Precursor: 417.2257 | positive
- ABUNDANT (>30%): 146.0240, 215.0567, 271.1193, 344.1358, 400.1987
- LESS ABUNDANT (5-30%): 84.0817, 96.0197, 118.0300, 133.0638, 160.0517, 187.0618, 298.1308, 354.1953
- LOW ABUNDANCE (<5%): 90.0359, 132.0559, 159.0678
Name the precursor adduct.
[M+NH4]+
Provide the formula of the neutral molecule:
C20H25N5O4
Parent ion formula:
C20H29N6O4+
So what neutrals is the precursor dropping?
H3N (ammonia from the adduct) to 400.1987
Anyone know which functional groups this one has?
carboxylic acid, amide, benzene ring, piperidine
SMILES:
CC(C)(C)n1cnc(C(=O)Nc2cccc(C(=O)N3CCCCC3C(=O)O)c2)n1
Which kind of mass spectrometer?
Bruker timsTOF Pro 2
Collision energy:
stepped 20/40/60 eV
CCS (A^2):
214.5
